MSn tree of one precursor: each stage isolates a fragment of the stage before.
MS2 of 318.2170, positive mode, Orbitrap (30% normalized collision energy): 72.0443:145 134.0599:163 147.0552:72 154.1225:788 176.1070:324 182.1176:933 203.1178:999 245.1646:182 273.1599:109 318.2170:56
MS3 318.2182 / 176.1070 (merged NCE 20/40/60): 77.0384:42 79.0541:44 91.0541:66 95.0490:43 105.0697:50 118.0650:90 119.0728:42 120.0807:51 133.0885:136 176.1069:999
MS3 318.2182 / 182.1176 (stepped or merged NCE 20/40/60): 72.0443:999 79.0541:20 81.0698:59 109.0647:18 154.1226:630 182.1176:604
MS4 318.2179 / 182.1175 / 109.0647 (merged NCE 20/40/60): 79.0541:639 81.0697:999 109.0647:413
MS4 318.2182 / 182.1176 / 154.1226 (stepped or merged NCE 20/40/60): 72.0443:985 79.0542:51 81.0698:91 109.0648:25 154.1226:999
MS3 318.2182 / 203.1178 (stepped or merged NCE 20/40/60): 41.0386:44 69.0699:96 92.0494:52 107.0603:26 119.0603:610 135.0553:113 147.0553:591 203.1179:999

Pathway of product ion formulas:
C18H28N3O2+, minus C7H14N2O gives C11H14NO+
C18H28N3O2+, minus C8H12N2 gives C10H16NO2+, minus C3H7NO gives C7H9O+
C18H28N3O2+, minus C8H12N2 gives C10H16NO2+, minus CO gives C9H16NO+
C18H28N3O2+, minus C6H13NO gives C12H15N2O+
Question: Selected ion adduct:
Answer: [M+H]+
Question: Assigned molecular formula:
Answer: C18H27N3O2
Question: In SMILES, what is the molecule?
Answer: CC(C)c1cncc(NC(=O)C2CCC(C(=O)N(C)C)CC2)c1
